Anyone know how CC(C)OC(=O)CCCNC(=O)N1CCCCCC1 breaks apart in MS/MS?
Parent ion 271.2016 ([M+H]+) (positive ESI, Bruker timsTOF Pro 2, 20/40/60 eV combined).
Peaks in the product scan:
# peak_mz, I(rel) (%)
83.0860, 9
86.0604, 8
98.0966, 12
100.1121, 11
126.0915, 100
130.0501, 5
229.1551, 12
271.2020, 14
